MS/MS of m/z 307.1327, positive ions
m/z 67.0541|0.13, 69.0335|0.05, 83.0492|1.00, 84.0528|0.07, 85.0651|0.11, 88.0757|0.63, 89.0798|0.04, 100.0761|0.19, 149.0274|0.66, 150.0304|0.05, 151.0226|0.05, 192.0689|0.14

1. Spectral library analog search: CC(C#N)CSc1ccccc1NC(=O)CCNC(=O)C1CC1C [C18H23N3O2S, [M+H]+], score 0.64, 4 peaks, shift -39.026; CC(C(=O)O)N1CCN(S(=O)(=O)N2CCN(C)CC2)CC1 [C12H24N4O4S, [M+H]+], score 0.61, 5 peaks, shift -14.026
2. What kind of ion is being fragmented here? [M+H]+
3. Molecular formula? C12H22N2O5S
4. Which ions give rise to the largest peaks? 149.0274 C5H9O3S+, 88.0757 C4H10NO+, 83.0492 C5H7O+
5. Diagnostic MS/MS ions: 100.0761 = methylene-morpholinium
6. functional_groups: amide, sulfonamide, morpholine
7. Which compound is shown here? N-[1-(morpholin-4-yl)-1-oxopropan-2-yl]-1-(oxolan-3-yl)methanesulfonamide
8. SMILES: S(=O)(=O)(CC1CCOC1)NC(C)C(=O)N1CCOCC1
9. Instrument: Bruker timsTOF Pro 2
10. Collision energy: 40 eV
11. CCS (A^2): 162.9
